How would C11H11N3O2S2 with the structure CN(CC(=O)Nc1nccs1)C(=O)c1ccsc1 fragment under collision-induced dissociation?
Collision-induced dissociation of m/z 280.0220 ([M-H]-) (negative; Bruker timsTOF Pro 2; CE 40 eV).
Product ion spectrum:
{"productMz": [65.0143, 71.9911, 82.9957, 97.0120, 97.9942, 99.0020, 124.0224, 126.0384, 136.9936, 139.0095, 152.0171, 154.0329, 164.9889, 180.0128, 222.0342], "int": [0.045, 0.030, 0.022, 0.056, 0.078, 1.000, 0.189, 0.040, 0.208, 0.080, 0.266, 0.084, 0.460, 0.140, 0.877], "annotation": ["C3HN2-", "", "C4H3S-", "", "C3H2N2S-", "C3H3N2S-", "C6H6NS-", "C6H8NS-", "C6H3NOS-", "C6H5NOS-", "C7H6NOS-", "C7H8NOS-", "C7H3NO2S-", "C8H6NO2S-", ""]}
Ion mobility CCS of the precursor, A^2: 162.3
